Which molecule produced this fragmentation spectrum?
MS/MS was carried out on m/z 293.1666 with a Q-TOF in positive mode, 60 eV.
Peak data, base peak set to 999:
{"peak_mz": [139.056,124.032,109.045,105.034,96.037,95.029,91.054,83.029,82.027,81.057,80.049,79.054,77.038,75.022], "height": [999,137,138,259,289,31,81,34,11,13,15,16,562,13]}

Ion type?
[M+H]+
So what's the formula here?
C16H21FN2O2
Report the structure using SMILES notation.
COc1ccc(CN(C)C(=O)C2CC3CNCC32)cc1F
